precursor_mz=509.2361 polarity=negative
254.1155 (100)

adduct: [2M-H]-
formula: C11H17N3O4
instrument: Bruker timsTOF Pro 2
collision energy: 20 eV
ccs: 234.1
